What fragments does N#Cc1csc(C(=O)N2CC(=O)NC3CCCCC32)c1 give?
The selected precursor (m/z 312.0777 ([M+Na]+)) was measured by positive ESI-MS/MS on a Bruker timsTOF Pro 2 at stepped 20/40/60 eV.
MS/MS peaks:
ions = {94.068: 11.2, 122.071: 89.8, 127.053: 4.4, 127.056: 8.1, 128.057: (6.8, "C5H8N2O2+"), 128.060: 6.4, 128.065: 13.5, 139.096: 5.9, 148.113: 9.1, 165.072: 15.3, 165.077: (100.0, "C9H11NO2+"), 166.086: (5.2, "C9H12NO2+")}
Ion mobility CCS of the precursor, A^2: 180.1
